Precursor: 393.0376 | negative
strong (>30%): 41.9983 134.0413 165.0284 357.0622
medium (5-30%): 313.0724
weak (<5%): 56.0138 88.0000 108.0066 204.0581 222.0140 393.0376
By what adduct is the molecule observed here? [M+Cl]-
Mass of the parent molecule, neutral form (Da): 358.0689
What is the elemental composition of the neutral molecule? C14H10F4N4O3
Which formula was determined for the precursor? C14H10ClF4N4O3-
Major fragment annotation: 357.0622 C14H9F4N4O3-; 313.0724 C13H9F4N4O-; 165.0284 C5H4F3N2O-; 41.9983 CNO-
Molecular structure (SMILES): O=c1onc(Cc2ccc(F)cc2)n1Cc1nc(CC(F)(F)F)no1
MS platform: Orbitrap ID-X
Energy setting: NCE 15/20/60 merged
